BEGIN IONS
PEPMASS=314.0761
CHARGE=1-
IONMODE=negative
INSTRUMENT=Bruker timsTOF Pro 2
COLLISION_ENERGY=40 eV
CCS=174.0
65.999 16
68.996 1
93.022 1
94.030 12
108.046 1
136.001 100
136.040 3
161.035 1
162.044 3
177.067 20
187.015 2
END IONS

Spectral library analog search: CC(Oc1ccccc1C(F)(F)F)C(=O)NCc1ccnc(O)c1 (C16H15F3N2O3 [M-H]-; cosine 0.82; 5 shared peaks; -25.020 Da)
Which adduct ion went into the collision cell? [M-H]-
Composition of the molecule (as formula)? C13H12F3N3O3
Major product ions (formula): 177.067 C9H9N2O2-; 136.001 C4HF3NO-; 94.030 C5H4NO-
In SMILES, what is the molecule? FC(F)(F)c1cc(C(C)(C)NC(=O)c2cncc(O)c2)no1
